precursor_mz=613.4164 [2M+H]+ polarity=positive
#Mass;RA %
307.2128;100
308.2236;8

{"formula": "C16H26N4O2", "fragments": "307.2128 C16H27N4O2+", "groups": "lactam, tertiary amine, piperazine, imidazole", "smiles": "CC1(C)CN(Cc2cnc3n2CCOC3)CC(=O)N1C(C)C", "instrument": "Bruker timsTOF Pro 2", "collision_energy": "40 eV", "ccs": "246.5"}
